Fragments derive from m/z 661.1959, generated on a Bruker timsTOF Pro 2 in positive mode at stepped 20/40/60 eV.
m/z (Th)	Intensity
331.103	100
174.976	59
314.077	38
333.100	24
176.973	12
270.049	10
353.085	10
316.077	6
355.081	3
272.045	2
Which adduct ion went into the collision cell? [2M+H]+. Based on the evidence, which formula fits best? C15H17ClF2N2O2. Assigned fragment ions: 270.049 C13H11ClF2NO+; 174.976 C7H2ClF2O+. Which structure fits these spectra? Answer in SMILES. C1CC(CC(N)=O)CCCN1C(=O)c1cc(F)c(Cl)cc1F.
